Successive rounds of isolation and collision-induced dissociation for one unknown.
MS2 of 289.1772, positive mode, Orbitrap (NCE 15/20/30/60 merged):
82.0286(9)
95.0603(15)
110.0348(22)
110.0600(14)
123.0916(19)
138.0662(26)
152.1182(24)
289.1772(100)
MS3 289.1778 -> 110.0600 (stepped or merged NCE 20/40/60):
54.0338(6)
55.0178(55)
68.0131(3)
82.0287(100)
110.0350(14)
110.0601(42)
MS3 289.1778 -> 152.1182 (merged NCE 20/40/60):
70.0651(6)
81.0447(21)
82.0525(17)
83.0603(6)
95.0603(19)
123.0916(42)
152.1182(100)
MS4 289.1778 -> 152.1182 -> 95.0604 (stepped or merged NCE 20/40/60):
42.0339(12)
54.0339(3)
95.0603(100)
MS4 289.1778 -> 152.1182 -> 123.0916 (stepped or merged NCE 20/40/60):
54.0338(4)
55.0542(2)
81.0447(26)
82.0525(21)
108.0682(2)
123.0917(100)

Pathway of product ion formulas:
C14H21N6O+ -(C8H13N5)-> C6H8NO+
C14H21N6O+ -(C6H7N3O)-> C8H14N3+ -(C3H7N)-> C5H7N2+
C14H21N6O+ -(C6H7N3O)-> C8H14N3+ -(CH3N)-> C7H11N2+
So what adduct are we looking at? [M+H]+. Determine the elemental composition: C14H20N6O. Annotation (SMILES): CCn1cc(CC(=O)N2CCCC(c3ncc[nH]3)C2)nn1.
